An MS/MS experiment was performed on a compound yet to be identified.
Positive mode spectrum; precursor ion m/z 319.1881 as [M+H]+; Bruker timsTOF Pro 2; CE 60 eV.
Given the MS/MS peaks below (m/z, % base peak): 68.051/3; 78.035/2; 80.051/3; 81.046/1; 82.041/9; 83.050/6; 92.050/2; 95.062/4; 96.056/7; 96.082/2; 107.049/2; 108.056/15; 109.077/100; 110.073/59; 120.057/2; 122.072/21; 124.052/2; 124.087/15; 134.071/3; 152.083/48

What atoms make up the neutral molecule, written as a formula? C15H22N6O2. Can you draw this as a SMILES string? Cc1n[nH]c(C)c1CC(=O)N(C)CC1OCCC1c1ncn[nH]1.
